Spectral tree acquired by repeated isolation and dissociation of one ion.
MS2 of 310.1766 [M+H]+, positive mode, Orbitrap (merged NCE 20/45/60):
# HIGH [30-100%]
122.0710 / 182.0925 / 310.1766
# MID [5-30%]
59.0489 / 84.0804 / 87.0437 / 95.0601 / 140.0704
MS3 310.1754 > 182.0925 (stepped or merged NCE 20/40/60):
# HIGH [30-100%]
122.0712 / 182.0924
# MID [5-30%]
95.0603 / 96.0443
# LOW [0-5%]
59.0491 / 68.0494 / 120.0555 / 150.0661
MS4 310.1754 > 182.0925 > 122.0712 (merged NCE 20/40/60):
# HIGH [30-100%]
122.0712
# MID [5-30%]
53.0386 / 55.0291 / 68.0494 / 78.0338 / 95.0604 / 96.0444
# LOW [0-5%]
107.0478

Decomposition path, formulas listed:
C15H24N3O4+ -(C7H12O2)-> C8H12N3O2+ -(C2H4O2)-> C6H8N3+
FORMULA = C15H23N3O4
SMILES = COC(=O)C1CCn2c(nnc2C2(OC(C)C)CCOC2)C1
